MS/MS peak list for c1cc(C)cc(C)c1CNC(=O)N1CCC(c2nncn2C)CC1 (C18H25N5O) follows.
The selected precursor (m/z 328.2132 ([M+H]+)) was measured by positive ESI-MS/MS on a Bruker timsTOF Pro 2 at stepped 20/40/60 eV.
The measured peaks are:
over 30% | 328.214, 119.087
5 to 30% | 210.135, 193.109, 150.104, 91.055
up to 5% | 167.130, 165.115, 123.080, 122.072, 117.071, 104.063, 103.055
Ion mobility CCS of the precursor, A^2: 177.7
